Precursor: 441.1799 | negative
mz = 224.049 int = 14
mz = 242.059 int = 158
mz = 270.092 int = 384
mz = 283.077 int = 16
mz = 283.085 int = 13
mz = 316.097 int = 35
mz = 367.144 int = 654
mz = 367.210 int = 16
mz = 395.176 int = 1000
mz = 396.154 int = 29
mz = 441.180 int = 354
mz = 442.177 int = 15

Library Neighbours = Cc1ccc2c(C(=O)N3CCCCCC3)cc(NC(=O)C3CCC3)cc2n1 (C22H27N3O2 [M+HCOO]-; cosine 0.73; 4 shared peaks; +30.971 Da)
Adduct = [M+HCOO]-
Neutral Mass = 396.1831
Formula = C18H28N4O4S
Groups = sulfonamide, urea, pyridine, piperazine
Smiles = CCOc1ccncc1S(=O)(=O)N1CCN(C(=O)NC2CCCCC2)CC1
Instrument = Bruker timsTOF Pro 2
Collision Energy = 20 eV
Ccs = 201.2
